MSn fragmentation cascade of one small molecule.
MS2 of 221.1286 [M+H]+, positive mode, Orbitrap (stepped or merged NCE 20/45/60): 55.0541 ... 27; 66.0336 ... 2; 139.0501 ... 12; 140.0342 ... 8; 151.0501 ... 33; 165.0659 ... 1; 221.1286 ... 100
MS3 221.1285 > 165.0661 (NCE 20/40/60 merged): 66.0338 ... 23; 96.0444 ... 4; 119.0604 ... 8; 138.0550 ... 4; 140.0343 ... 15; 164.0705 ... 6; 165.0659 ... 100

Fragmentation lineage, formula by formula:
C12H17N2O2+ -(C4H8)-> C8H9N2O2+
FORMULA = C12H16N2O2
SMILES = CC1CCCCN1c1cc(C(=O)O)ccn1
